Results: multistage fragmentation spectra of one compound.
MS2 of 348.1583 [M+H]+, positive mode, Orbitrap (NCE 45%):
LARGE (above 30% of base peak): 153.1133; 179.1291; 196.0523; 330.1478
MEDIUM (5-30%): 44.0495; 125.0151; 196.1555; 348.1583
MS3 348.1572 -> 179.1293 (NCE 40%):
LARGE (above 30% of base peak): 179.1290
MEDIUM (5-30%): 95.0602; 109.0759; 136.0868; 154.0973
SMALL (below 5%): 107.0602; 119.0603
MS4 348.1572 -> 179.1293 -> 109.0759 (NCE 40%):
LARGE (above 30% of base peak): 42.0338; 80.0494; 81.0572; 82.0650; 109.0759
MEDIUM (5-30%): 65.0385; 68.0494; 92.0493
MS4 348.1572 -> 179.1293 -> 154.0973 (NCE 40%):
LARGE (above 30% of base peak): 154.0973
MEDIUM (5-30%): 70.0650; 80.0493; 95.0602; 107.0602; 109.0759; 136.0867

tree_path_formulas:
C17H23ClN5O+ -(C8H8ClNO)-> C9H15N4+
{"formula": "C17H22ClN5O", "smiles": "Cc1cc(N(C)C)nc(NCCNC(=O)Cc2ccc(Cl)cc2)n1"}
